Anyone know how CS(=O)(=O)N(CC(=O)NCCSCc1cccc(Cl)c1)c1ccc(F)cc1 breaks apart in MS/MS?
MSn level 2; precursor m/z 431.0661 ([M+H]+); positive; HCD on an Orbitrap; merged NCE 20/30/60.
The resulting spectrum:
124.0552 100
227.0644 27
352.0802 26
125.0148 25
185.0182 19
202.0446 5
123.0475 5
273.0700 4
194.0846 3
196.1002 3
212.0292 2
